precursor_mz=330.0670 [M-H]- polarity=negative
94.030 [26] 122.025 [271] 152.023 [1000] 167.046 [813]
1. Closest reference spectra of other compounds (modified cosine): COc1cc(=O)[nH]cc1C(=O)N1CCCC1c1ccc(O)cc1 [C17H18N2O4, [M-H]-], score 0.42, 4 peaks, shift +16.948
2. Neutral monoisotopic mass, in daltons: 331.0739
3. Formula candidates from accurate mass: C14H19ClNO4P (+0.8 ppm), C14H13N5O3S (+1.1 ppm), C14H10FN5O4 (+7.8 ppm); 77 CHNOPSFCl formulas within 10 ppm
4. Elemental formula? C14H13N5O3S
5. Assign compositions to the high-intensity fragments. 167.046 C7H7N2O3-; 122.025 C6H4NO2-
6. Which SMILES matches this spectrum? [N+](=O)([O-])c1ccc(NCc2nc(-c3cccs3)n[nH]2)cc1OC
7. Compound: 3-methoxy-4-nitro-N-{[3-(thiophen-2-yl)-1H-1,2,4-triazol-5-yl]methyl}aniline
8. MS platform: Bruker timsTOF Pro 2
9. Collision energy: 40 eV
10. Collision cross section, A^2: 181.9
